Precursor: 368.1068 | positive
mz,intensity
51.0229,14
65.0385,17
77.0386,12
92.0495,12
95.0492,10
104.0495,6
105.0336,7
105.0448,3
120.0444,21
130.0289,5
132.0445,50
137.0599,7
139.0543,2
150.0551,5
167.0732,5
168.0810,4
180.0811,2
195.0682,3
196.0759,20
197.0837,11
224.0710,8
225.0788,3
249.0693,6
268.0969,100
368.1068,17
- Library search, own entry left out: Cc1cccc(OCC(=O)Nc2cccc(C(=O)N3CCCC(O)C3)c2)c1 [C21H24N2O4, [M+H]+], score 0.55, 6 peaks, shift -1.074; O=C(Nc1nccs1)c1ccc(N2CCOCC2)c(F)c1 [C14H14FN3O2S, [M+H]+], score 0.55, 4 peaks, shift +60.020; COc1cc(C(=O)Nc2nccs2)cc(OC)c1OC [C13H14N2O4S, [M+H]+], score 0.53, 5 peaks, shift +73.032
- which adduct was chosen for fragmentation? [M+H]+
- Empirical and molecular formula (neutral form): C19H17N3O3S
- What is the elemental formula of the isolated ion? C19H18N3O3S+
- Interpreted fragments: 268.0969 C16H14NO3+; 197.0837 C13H11NO+; 196.0759 C13H10NO+; 132.0445 C8H6NO+; 120.0444 C7H6NO+; 95.0492 C6H7O+; 92.0495 C6H6N+; 77.0386 C6H5+
- Neutral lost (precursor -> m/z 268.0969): C3H4N2S
- Substructure-indicative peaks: 105.0336 = benzoyl; 77.0386 = phenyl
- How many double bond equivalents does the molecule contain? 13
- Propose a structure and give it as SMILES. s1ccnc1NC(=O)c1ccccc1N=Cc1cccc(OC)c1OC
- Which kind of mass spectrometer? Orbitrap ID-X, MSn scans merged into one pseudo-MS2
- Which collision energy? stepped or merged NCE 20/30/40/60
